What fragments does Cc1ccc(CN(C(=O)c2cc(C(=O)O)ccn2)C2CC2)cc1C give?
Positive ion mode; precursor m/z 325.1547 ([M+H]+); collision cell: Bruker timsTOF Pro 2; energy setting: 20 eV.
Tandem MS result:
119.0866:15[C9H11+] 122.0609:3 157.1022:13[C12H13+] 182.0967:2[C13H12N+] 196.1133:22 210.0925:42 251.1551:4[C17H19N2+] 279.1497:63[C18H19N2O+] 307.1448:25[C19H19N2O2+] 325.1550:100[C19H21N2O3+]
Ion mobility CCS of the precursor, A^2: 181.2
